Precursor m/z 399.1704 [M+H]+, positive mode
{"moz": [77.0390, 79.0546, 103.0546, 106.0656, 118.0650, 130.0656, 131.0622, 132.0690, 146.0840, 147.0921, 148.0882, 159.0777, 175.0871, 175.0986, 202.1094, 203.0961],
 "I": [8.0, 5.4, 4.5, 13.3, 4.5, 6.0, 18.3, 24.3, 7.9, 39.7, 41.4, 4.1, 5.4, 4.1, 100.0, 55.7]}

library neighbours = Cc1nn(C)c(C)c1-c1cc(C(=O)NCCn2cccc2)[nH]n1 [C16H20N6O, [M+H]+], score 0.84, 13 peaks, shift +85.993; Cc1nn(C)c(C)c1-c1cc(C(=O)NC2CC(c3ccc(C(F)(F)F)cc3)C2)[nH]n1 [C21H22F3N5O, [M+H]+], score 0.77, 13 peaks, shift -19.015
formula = C20H23ClN6O
fragments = 202.1094 C10H12N5+; 175.0871 C10H11N2O+; 147.0921 C9H11N2+; 146.0840 C9H10N2+; 132.0690 C8H8N2+; 130.0656 C9H8N+; 79.0546 C6H7+; 77.0390 C6H5+
smiles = Cc1nn(C)c(C)c1-c1cc(C(=O)N2CCNCC2c2cccc(Cl)c2)[nH]n1
instrument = Bruker timsTOF Pro 2
collision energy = 60 eV
ccs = 201.0
